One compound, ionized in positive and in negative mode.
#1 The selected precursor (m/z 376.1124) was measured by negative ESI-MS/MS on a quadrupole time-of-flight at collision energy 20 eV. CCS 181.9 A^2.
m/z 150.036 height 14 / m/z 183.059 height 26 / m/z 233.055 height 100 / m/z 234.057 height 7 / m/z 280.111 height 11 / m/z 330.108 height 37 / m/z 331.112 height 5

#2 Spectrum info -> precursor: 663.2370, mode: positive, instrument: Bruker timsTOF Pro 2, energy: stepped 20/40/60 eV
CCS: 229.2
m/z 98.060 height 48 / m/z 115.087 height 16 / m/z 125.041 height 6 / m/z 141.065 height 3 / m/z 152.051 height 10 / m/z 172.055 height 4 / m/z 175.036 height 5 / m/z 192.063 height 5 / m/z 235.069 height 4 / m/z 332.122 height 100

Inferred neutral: 331.1142 from 376.1124 as [M+HCOO]-; 331.1149 from 663.2370 as [2M+H]+
Which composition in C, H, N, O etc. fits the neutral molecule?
C14H16F3N3O3
Label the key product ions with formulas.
from the [M+HCOO]- precursor, 330.108 C14H15F3N3O3-; 233.055 C9H8F3N2O2-; 150.036 C8H5FNO-
In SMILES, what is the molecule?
CN1CC(NC(=O)NCc2cc(F)ccc2OC(F)F)CC1=O
